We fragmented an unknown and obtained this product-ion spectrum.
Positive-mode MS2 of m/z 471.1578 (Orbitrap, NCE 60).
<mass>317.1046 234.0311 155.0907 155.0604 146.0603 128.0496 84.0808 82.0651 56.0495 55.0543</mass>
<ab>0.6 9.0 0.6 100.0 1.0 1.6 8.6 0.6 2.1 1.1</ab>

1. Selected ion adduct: [M+H]+
2. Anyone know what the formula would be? C23H21F3N6S
3. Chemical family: Thienopyrimidines
4. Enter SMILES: N(c1ncnc2sc(CC(F)(F)F)cc12)C1CCN(Cc2ccc3[nH]c(C#N)cc3c2)CC1
